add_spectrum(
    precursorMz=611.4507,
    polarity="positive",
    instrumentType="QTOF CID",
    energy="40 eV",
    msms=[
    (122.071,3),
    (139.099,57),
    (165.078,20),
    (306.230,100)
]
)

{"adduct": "[2M+H]+", "neutral_mass": "305.2216", "formula": "C16H27N5O", "smiles": "C(C)(C)CC1(CNC(=O)NCc2nnc3n2CCC3)CCC1"}
